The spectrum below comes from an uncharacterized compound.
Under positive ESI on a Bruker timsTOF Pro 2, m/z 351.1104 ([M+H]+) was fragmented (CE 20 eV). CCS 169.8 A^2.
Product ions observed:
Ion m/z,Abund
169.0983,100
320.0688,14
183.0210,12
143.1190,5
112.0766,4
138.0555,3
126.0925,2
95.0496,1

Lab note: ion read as [M+H]+, so M = 351.1104 - 1.0073 = 350.1031 Da.
Elemental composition C13H17F3N4O2S (+2.0 ppm, RDBE 6), picked from 109 formulas within 10 ppm.
Main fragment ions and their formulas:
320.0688 C12H13F3N3O2S+, loss of methylamine (CH5N)
183.0210 C5H6F3N2S+, loss of C8H12N2O2
169.0983 C8H13N2O2+, loss of C5H5F3N2S
143.1190 C7H15N2O+, loss of C6H3F3N2OS
112.0766 C6H10NO+, loss of C7H8F3N3OS
Q: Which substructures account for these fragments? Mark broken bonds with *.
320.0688 *C(=O)C1CCCC1NC(=O)NCc1nc(C(F)(F)F)cs1
183.0210 *NCc1nc(C(F)(F)F)cs1
169.0983 *C(=O)NC1CCCC1C(=O)NC
143.1190 *NC1CCCC1C(=O)NC
The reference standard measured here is N-methyl-2-[({[4-(trifluoromethyl)-1,3-thiazol-2-yl]methyl}carbamoyl)amino]cyclopentane-1-carboxamide, C13H17F3N4O2S, CNC(=O)C1CCCC1NC(=O)NCc1nc(C(F)(F)F)cs1.
